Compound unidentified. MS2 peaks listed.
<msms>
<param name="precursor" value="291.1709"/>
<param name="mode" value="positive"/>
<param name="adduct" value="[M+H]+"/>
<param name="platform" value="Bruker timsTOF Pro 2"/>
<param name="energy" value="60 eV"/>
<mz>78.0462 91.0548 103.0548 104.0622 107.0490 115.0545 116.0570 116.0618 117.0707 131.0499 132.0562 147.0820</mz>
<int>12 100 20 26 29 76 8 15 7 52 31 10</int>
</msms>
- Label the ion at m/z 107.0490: C7H7O+
- Telltale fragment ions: 91.0548 = benzyl/tropylium
- Molecular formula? C16H22N2O3
- Rings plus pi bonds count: 7
- Detected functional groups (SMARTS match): amide; methoxy; tertiary amine; benzene ring; morpholine
- Annotation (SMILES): COc1ccccc1C=CCN1CCOC(C)C1C(N)=O
